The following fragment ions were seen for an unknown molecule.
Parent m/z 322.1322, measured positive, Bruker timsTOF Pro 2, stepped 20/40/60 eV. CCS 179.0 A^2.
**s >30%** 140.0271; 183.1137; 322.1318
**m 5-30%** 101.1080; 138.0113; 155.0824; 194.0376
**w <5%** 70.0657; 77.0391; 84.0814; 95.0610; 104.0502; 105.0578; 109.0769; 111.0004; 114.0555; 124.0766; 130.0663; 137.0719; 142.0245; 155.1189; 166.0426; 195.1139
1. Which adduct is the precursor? [M+H]+
2. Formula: C16H20ClN3O2
3. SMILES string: CN(C(=O)C1CC(=O)N(c2ccccc2Cl)C1)C1CCNC1
